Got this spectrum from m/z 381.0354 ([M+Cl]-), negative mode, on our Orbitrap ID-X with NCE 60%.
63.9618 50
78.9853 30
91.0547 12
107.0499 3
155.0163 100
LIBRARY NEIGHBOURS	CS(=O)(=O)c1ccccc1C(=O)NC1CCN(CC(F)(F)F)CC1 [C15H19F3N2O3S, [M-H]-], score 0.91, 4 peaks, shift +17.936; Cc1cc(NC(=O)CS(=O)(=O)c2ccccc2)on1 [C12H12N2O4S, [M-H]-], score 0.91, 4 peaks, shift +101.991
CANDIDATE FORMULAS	C11H18ClF2N2O4P (-0.2 ppm), C13H18N2O5S2 (+0.8 ppm), C7H15ClF4N4O5 (-2.1 ppm), C14H20ClN2O2PS (-3.4 ppm); 57 CHNOPSFCl formulas within 5 ppm
FORMULA	C13H18N2O5S2
FRAGMENTS	91.0547 C7H7-, 78.9853 CH3O2S-, 63.9618 O2S-
SMILES	C1C(CC(=O)NNS(=O)(=O)c2ccc(C)cc2)CCS1(=O)=O
